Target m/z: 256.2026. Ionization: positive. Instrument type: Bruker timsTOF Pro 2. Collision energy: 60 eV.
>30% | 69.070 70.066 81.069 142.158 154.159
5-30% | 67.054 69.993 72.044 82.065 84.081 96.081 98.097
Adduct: [M+H]+
Write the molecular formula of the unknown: C13H25N3O2
Propose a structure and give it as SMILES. CCCC1CCCN(CCC(=O)NC(N)=O)CC1
